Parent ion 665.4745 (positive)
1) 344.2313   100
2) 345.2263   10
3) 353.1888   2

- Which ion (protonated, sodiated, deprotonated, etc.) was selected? [2M+Na]+
- Write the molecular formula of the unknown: C18H31N3O2
- What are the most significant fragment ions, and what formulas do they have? 344.2313 C18H31N3NaO2+
- Instrument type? Bruker timsTOF Pro 2
- Which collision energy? 40 eV
- Collision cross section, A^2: 272.9
